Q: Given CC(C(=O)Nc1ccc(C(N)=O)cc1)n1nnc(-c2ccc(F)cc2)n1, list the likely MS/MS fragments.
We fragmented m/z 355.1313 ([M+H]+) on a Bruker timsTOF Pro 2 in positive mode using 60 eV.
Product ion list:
m/z 146.0243 intensité 100 = C8H4NO2+
m/z 122.0404 intensité 91
m/z 90.0338 intensité 81 = C6H4N+
m/z 119.0364 intensité 45
m/z 117.0573 intensité 41
m/z 95.0295 intensité 41 = C6H4F+
m/z 120.0438 intensité 34 = C7H6NO+
m/z 120.0812 intensité 34 = C8H10N+
m/z 118.0288 intensité 33 = C7H4NO+
m/z 77.0388 intensité 32 = C6H5+
m/z 92.0497 intensité 28 = C6H6N+
m/z 136.0637 intensité 24
m/z 103.0181 intensité 15 = C7H3O+
m/z 163.0873 intensité 15
m/z 107.0609 intensité 14 = C6H7N2+
m/z 103.0547 intensité 13
